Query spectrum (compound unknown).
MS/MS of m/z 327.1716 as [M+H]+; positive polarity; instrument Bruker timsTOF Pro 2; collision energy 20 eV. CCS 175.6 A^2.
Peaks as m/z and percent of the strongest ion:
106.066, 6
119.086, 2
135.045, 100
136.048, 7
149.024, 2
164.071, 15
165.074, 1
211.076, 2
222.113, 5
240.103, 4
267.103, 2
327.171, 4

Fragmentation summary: 164.071 C9H10NO2+; 135.045 C8H7O2+; 106.066 C7H8N+. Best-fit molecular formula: C19H22N2O3. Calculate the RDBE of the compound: 10. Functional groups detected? amide, primary amine, benzene ring. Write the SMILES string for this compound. CC(C(=O)N(C)Cc1ccc2c(c1)OCO2)C(N)c1ccccc1.
